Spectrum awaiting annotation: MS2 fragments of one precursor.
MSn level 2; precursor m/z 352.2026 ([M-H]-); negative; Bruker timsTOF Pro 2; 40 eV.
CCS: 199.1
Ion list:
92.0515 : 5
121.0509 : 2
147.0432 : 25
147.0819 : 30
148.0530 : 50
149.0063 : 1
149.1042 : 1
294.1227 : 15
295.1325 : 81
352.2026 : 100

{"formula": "C21H27N3O2", "smiles": "CC(C)Cn1ncc(NC(=O)c2cccc(C3CCOC3)c2)c1C1CC1", "name": "N-[5-cyclopropyl-1-(2-methylpropyl)-1H-pyrazol-4-yl]-3-(oxolan-3-yl)benzamide"}
